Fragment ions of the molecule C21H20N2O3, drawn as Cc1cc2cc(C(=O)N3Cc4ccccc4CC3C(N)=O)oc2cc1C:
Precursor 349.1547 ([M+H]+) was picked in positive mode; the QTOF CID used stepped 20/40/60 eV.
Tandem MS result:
# TALL (30-100%)
173.061 [C11H9O2+], 304.132
# MEDIUM (5-30%)
115.055 [C9H7+], 117.071 [C9H9+], 118.075, 332.126, 333.127 [C20H17N2O3+]
